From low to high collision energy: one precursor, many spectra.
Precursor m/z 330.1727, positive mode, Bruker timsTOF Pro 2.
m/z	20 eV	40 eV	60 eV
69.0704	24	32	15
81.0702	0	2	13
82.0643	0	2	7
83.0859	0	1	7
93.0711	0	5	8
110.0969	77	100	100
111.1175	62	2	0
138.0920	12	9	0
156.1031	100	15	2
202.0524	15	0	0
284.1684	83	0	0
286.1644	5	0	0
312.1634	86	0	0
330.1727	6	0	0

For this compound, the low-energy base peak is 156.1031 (C8H14NO2+) and the high-energy base peak is 110.0969 (C7H12N+).
Q: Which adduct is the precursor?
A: [M+H]+
Q: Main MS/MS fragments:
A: 312.1634 C16H26NO3S+, 284.1684 C15H26NO2S+, 156.1031 C8H14NO2+, 138.0920 C8H12NO+, 111.1175 C8H15+, 110.0969 C7H12N+, 81.0702 C6H9+, 69.0704 C5H9+
Q: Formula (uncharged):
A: C16H27NO4S
Q: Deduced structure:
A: CC1(CS(=O)(=O)N2CCC3(C(=O)O)CCCC23)CCCCC1
